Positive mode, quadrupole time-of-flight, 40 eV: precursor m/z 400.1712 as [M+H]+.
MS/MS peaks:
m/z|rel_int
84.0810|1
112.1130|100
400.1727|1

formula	C18H26FN3O4S
precursor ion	C18H27FN3O4S+
fragments	112.1130 C7H14N+
groups	carboxylic acid; tertiary amine; sulfonamide; benzene ring; piperidine; piperazine; aryl fluoride
smiles	CN1CCCCC1CN1CCN(S(=O)(=O)c2cc(F)cc(C(=O)O)c2)CC1
name	3-fluoro-5-({4-[(1-methylpiperidin-2-yl)methyl]piperazin-1-yl}sulfonyl)benzoic acid
